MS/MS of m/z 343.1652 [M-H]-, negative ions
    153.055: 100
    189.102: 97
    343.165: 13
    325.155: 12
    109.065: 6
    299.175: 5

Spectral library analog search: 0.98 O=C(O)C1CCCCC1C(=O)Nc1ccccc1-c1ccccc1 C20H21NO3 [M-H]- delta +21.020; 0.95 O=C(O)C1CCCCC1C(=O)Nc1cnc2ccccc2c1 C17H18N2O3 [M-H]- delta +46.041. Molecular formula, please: C19H24N2O4. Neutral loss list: H2O (water) to 325.155. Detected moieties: carboxylic acid; amide; benzene ring. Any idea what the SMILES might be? Cc1c(NC(=O)C2CC2)cccc1NC(=O)C1CCCCC1C(=O)O. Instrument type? Orbitrap ID-X. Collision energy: 30% (normalized).
